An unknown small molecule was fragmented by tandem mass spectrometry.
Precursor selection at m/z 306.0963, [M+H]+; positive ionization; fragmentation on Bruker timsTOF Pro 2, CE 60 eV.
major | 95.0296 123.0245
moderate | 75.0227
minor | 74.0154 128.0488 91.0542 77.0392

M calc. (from [M+H]+): 306.0963 - 1.0073 = 305.0890 Da
47 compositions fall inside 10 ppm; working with C16H16FNO2S (+1.5 ppm; RDBE 9).
Sub-formulas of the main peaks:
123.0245 C7H4FO+, loss of C9H13NOS
95.0296 C6H4F+, loss of C10H13NO2S
75.0227 C6H3+, loss of C10H14FNO2S
74.0154 C6H2+, loss of C10H15FNO2S
The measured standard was 3-fluoro-N-[3-(methanesulfinylmethyl)-2-methylphenyl]benzamide (C16H16FNO2S), SMILES Cc1c(CS(C)=O)cccc1NC(=O)c1cccc(F)c1.
